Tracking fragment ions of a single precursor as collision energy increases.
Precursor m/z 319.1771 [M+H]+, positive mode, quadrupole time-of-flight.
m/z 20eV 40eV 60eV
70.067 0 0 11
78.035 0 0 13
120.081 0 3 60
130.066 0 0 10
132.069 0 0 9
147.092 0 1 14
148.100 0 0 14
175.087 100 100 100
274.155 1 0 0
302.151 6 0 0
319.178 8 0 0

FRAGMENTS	175.087 C10H11N2O+, 148.100 C9H12N2+, 147.092 C9H11N2+, 78.035 C5H4N+, 70.067 C4H8N+
FORMULA	C16H22N4O3
SMILES	C(=O)(c1ccc(N2CCCC2)nc1)N1CC(OC)CC1C(N)=O
NAME	(2S,4S)-4-methoxy-1-[6-(pyrrolidin-1-yl)pyridine-3-carbonyl]pyrrolidine-2-carboxamide
